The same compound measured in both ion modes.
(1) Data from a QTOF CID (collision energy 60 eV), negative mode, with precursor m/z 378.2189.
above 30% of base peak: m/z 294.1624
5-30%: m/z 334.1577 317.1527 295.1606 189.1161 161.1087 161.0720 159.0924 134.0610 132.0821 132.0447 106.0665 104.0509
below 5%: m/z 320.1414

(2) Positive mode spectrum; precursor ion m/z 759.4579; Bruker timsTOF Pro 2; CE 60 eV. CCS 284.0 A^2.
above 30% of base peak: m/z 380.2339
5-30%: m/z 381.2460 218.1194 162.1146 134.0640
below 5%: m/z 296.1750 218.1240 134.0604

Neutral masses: 379.2262 from 378.2189 as [M-H]-, 379.2253 from 759.4579 as [2M+H]+.
{"formula": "C23H29N3O2", "fragments": "from the [M-H]- precursor, 294.1624 C18H20N3O-, 189.1161 C12H15NO-, 161.1087 C10H13N2-, 159.0924 C10H11N2-, 106.0665 C7H8N-", "smiles": "Cc1cc(C(=O)N2CCC(c3ccncc3)CC2)ccc1NC(=O)CC(C)C", "name": "3-methyl-N-{2-methyl-4-[4-(pyridin-4-yl)piperidine-1-carbonyl]phenyl}butanamide"}
